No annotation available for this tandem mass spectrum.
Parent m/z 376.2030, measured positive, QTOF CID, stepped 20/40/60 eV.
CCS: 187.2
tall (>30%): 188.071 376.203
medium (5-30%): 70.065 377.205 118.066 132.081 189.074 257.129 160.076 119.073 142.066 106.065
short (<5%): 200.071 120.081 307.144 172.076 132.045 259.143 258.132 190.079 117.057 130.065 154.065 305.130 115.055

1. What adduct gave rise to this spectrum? [M+H]+
2. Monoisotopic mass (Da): 375.1947
3. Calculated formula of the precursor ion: C23H26N3O2+
4. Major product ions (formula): 257.129 C15H17N2O2+; 188.071 C11H10NO2+; 132.081 C9H10N+; 118.066 C8H8N+; 70.065 C4H8N+
5. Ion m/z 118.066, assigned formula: C8H8N+
6. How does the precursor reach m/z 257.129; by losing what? C8H9N
7. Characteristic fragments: 70.065 = pyrrolinium (proline/pyrrolidine immonium)
8. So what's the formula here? C23H25N3O2
9. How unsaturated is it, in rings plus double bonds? 13
10. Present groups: amide; lactam; aniline nitrogen; benzene ring
11. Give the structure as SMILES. c12ccccc1CCN2Cc1ccccc1NC(=O)C1CC(=O)N(C2CC2)C1
12. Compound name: 1-cyclopropyl-N-{2-[(2,3-dihydro-1H-indol-1-yl)methyl]phenyl}-5-oxopyrrolidine-3-carboxamide
